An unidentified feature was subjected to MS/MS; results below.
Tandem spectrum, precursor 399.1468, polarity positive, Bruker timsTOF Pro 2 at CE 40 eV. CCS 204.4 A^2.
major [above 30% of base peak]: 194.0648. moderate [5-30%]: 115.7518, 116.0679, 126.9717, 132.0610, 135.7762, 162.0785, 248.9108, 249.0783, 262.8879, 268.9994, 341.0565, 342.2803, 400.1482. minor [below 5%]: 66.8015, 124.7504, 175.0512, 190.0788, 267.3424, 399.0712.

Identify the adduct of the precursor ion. [M+Na]+. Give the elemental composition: C18H24N4O3S. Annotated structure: COC1CC(c2nnc(C)o2)N(C(=O)c2sc(C3CCCC3)nc2C)C1.
